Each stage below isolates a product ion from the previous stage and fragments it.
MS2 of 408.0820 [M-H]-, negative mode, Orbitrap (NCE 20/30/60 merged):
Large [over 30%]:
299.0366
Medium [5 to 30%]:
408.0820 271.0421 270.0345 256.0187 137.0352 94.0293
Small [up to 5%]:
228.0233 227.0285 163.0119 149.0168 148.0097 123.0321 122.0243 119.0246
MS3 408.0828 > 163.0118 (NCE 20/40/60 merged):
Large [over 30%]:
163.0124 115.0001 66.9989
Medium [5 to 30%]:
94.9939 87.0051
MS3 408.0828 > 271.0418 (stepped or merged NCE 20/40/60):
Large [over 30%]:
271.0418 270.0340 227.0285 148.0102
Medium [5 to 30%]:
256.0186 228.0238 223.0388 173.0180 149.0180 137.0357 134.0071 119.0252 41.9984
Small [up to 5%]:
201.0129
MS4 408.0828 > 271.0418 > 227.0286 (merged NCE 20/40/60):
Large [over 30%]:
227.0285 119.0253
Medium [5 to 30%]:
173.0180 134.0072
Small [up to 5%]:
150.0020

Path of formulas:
C21H15FN3O3S- -(C8H6FO)-> C13H9N3O2S- -(CH2NO)-> C12H7N2OS-
Formula: C21H16FN3O3S
Propose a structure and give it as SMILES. Cn1cc(OCc2ccc(F)cc2)c(=O)cc1C(=O)Nc1nc2ccccc2s1
